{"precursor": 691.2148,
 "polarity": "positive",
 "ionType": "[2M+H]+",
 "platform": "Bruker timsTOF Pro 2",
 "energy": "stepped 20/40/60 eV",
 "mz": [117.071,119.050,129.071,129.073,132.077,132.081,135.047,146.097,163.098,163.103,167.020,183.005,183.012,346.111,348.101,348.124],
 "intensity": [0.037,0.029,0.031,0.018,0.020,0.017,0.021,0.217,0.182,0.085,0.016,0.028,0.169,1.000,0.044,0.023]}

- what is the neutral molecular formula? C18H19NO4S
- Which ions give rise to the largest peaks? 346.111 C18H20NO4S+; 183.012 C8H7O3S+; 146.097 C10H12N+
- What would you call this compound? 4-(2,3-dihydro-1-benzofuran-5-sulfonyl)-2-phenylmorpholine
- SMILES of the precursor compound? O=S(=O)(c1ccc2c(c1)CCO2)N1CCOC(c2ccccc2)C1
